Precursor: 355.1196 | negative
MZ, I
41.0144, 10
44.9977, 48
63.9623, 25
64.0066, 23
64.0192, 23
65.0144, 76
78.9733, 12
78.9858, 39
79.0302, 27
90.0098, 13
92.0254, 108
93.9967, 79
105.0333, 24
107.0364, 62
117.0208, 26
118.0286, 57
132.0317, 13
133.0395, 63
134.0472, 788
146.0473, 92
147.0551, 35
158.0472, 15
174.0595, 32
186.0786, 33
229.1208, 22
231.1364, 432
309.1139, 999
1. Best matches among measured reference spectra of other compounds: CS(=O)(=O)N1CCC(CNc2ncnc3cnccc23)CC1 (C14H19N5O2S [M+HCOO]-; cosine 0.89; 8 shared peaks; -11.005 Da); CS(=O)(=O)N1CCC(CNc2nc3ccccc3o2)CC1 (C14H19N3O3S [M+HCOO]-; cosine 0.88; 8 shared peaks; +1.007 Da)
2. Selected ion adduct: [M+HCOO]-
3. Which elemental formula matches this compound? C12H18N6O2S
4. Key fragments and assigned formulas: 309.1139 C12H17N6O2S-; 231.1364 C11H15N6-; 134.0472 C5H4N5-
5. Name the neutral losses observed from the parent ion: CH2O2 (formic acid from the adduct) to 309.1139
6. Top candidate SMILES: CS(=O)(=O)N1CCC(CNc2ncnc3[nH]ncc23)CC1
7. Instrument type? Orbitrap ID-X, MSn scans merged into one pseudo-MS2
8. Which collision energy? stepped or merged NCE 15/20/40/60
